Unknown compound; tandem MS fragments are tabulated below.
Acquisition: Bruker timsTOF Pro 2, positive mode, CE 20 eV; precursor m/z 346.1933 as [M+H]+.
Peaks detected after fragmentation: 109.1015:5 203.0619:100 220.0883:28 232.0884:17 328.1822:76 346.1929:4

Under [M+H]+, neutral M equals 346.1933 - 1.0073 = 345.1860 Da.
Taking C19H24FN3O2 from the 40 candidates at 10 ppm (+2.2 ppm error, RDBE 9).
Given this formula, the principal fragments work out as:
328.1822 C19H23FN3O+, loss of water (H2O)
232.0884 C12H11FN3O+, loss of C7H14O
220.0883 C11H11FN3O+, loss of C8H14O
203.0619 C11H8FN2O+, loss of C8H17NO
109.1015 C8H13+, loss of C11H12FN3O2
Match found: C19H24FN3O2 / Cn1cc(-c2ccc(F)c(C(=O)NCCC3CCCCC3O)c2)cn1
